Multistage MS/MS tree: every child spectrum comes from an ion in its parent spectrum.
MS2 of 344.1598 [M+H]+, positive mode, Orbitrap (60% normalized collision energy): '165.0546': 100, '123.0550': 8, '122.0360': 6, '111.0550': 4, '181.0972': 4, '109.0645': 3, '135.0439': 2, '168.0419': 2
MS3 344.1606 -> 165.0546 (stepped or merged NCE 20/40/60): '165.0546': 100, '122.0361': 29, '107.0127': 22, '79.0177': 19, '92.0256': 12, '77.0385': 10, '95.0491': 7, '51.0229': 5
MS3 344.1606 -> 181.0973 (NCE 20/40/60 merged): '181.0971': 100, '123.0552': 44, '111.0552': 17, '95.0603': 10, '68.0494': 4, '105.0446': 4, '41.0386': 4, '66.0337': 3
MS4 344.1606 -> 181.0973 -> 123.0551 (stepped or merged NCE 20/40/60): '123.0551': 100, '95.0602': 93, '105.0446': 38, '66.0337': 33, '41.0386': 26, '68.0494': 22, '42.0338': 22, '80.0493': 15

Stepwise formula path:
C18H22N3O4+ -(C9H13N3O)-> C9H9O3+
- Give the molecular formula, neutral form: C18H21N3O4
- Structure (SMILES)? COc1ccc(C(=O)N2CC(Cn3nc(C)ccc3=O)C2)c(OC)c1
